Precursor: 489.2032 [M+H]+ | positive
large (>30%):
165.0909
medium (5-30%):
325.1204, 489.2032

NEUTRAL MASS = 488.1972
CANDIDATE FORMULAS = C26H25FN6O3 (-2.6 ppm), C20H29F5N2O6 (+2.8 ppm), C17H36N4O8S2 (-3.1 ppm), C21H28F4N6OS (-4.5 ppm); 150 CHNOPSFCl formulas within 5 ppm
FORMULA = C26H25FN6O3
PRECURSOR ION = C26H26FN6O3+
SMILES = n1c(-c2ccc(F)cc2)cc2c3nnc(CCC(=O)NC(C)c4ccc(OC)c(OC)c4)n3ccn12
INSTRUMENT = Orbitrap ID-X
COLLISION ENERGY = NCE 15
